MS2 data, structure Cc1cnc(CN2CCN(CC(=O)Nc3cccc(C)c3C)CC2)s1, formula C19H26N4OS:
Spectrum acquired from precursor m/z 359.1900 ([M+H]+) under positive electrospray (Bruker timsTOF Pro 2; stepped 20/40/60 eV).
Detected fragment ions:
strong (>30%): 98.0842 260.1768 359.1907
medium (5-30%): 97.0763 111.0922 112.0219 160.0764 210.1069
